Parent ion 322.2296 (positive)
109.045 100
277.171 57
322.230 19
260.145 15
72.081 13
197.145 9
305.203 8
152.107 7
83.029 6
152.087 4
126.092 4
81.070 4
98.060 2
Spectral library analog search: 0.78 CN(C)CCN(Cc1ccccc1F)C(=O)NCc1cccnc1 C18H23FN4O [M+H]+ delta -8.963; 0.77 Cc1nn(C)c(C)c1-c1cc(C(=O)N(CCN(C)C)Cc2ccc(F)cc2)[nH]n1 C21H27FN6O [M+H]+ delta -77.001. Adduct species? [M+H]+. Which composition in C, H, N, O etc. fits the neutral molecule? C18H28FN3O. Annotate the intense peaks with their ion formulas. 277.171 C16H22FN2O+, 260.145 C16H19FNO+, 197.145 C11H18FN2+, 109.045 C7H6F+, 72.081 C4H10N+. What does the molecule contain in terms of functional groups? amide; primary amine; tertiary amine; benzene ring; aryl fluoride. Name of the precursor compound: 3-amino-N-[2-(dimethylamino)ethyl]-N-[(4-fluorophenyl)methyl]cyclohexane-1-carboxamide. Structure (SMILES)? CN(C)CCN(Cc1ccc(F)cc1)C(=O)C1CCCC(N)C1. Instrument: Bruker timsTOF Pro 2. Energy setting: stepped 20/40/60 eV. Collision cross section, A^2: 181.8.
